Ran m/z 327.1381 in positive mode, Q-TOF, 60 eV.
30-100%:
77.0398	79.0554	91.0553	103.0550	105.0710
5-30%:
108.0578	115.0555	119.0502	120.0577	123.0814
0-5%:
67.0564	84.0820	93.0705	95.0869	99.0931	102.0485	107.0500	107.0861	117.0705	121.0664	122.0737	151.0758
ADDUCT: [M+H]+
CANDIDATE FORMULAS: C14H20FN4O2P (+0.1 ppm), C15H22N2O4S (+2.4 ppm), C13H27O5PS (-2.6 ppm), C10H20ClF5N4 (+3.6 ppm), C18H18F4O (+4.4 ppm); 54 CHNOPSFCl formulas within 10 ppm
FORMULA: C15H22N2O4S
FRAGMENTS: 123.0814 C8H11O+; 105.0710 C8H9+; 103.0550 C8H7+; 91.0553 C7H7+; 77.0398 C6H5+
SMILES: COc1cc(C)cc(C)c1S(=O)(=O)N1CCCNC(=O)C1C
NAME: 4-(2-methoxy-4,6-dimethylbenzenesulfonyl)-3-methyl-1,4-diazepan-2-one
